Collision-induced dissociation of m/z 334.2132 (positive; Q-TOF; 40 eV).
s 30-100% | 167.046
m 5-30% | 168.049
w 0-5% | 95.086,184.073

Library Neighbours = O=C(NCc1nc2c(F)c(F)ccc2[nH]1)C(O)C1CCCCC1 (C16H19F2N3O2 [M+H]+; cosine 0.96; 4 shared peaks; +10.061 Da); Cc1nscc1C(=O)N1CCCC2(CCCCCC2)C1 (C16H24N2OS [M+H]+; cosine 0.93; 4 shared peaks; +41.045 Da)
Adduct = [M+H]+
Neutral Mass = 333.2052
Candidate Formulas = C15H28FN3O4 (-1.4 ppm), C18H27N3O3 (+2.0 ppm), C16H24FN7 (-5.4 ppm), C18H27F4N (-6.1 ppm); 17 CHNOPSFCl formulas within 10 ppm
Formula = C18H27N3O3
Precursor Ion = C18H28N3O3+
Smiles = CC(C)C1N(C(=O)c2c(OC)ncnc2OC)CC12CCCCC2
